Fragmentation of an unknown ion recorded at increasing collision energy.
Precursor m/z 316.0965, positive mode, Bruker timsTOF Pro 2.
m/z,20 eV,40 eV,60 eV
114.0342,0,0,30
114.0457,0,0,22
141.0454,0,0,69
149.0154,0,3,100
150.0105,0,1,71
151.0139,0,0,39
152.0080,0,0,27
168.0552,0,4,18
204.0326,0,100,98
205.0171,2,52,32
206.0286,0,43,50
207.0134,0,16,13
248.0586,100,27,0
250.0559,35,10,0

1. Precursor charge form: [M+H]+
2. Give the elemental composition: C15H14ClN5O
3. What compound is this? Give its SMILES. O=C(NCCn1ccnc1)c1cc(-c2ccccc2Cl)[nH]n1
